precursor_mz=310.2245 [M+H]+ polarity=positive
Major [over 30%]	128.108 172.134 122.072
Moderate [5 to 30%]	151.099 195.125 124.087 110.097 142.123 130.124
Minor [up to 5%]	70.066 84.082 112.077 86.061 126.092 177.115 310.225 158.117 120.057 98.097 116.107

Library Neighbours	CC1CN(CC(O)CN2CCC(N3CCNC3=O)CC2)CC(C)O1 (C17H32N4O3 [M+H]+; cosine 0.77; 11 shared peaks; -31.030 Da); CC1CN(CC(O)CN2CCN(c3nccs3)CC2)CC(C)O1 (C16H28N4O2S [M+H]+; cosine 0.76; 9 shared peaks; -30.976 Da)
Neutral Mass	309.2165
Candidate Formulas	C15H27N5O2 (+2.4 ppm), C10H28ClN9 (+5.2 ppm), C10H25F2N9 (-9.3 ppm); 8 CHNOPSFCl formulas within 10 ppm
Formula	C15H27N5O2
Smiles	CC1CN(CC(O)CNC2CCc3ncnn3C2)CC(C)O1
Name	1-(2,6-dimethylmorpholin-4-yl)-3-({5H,6H,7H,8H-[1,2,4]triazolo[1,5-a]pyridin-6-yl}amino)propan-2-ol
Instrument	Bruker timsTOF Pro 2
Collision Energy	40 eV
Ccs	169.3
